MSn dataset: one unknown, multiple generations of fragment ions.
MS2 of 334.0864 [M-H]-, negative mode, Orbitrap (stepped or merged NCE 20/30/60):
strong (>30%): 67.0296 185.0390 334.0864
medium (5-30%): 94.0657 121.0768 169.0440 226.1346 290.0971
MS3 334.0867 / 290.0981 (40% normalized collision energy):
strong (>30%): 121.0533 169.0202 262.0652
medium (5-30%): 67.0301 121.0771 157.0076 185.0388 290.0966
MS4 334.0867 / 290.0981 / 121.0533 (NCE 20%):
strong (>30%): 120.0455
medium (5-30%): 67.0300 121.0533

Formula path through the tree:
C15H16N3O4S-, minus CO2 gives C14H16N3O2S-, minus C7H9N2OS gives C7H7NO-
1. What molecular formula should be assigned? C15H17N3O4S
2. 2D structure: CN(c1ccc(C(=O)O)cc1)S(=O)(=O)c1ccnn1C1CCC1
